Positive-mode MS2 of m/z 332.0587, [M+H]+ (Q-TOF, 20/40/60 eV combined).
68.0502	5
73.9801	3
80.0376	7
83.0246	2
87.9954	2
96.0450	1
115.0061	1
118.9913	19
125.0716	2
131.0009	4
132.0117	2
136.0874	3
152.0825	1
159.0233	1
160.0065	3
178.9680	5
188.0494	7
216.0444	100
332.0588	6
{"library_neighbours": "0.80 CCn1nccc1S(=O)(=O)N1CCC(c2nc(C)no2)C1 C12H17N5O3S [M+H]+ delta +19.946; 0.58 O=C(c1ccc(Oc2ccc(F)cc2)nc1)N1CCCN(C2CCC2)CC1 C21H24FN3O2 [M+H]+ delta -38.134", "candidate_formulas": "C18H10N3O2P (+1.1 ppm), C11H14ClN5O3S (+2.5 ppm), C11H14ClF4N3S (-5.7 ppm), C14H12F3NO3S (+7.3 ppm), C14H16ClFNO3P (-7.9 ppm); 82 CHNOPSFCl formulas within 10 ppm", "formula": "C11H14ClN5O3S", "fragments": "216.0444 C7H10N3O3S+; 188.0494 C6H10N3O2S+; 80.0376 C4H4N2+", "smiles": "Cn1ncc(Cl)c1S(=O)(=O)N1CCC(c2nc(C)no2)C1", "name": "5-{1-[(4-chloro-1-methyl-1H-pyrazol-5-yl)sulfonyl]pyrrolidin-3-yl}-3-methyl-1,2,4-oxadiazole"}
